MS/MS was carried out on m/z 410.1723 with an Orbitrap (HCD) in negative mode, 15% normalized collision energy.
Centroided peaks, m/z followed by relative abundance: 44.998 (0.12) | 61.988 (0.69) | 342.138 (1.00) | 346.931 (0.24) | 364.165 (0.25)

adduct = [M+HCOO]-
formula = C21H23N3O3
rdbe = 12
